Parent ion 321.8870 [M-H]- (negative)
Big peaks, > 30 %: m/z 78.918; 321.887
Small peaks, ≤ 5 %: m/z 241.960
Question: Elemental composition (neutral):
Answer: C12H7Br2N
Question: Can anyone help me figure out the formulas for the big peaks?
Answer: 78.918 Br-
Question: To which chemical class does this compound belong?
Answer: Benzenoids > Benzene and substituted derivatives
Question: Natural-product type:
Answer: Alkaloids; Tryptophan alkaloids; Carboline alkaloids
Question: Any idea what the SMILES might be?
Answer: Brc1ccc2[nH]c3ccc(Br)cc3c2c1
Question: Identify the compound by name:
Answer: 3,6-Dibromocarbazole
Question: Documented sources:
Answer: Kyrtuthrix maculans
Question: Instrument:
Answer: Orbitrap ID-X
Question: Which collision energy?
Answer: stepped or merged NCE 20/60
